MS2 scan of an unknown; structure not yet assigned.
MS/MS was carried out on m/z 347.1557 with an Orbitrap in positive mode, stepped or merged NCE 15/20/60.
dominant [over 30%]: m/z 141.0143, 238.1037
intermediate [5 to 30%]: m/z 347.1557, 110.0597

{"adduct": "[M+H]+", "formula": "C19H20F2N2O2", "smiles": "Cc1cccnc1OCC1CCN(C(=O)c2c(F)cccc2F)CC1"}
